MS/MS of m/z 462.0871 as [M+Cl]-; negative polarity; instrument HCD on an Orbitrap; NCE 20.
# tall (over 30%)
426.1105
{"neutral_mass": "427.1177", "formula": "C19H20F3N3O3S", "fragments": "426.1105 C19H19F3N3O3S-", "groups": "sulfonamide; benzene ring; furan; pyrazole; trifluoromethyl", "smiles": "Cc1nn(CCNS(=O)(=O)Cc2ccc(C(F)(F)F)cc2)c(C)c1-c1ccco1"}
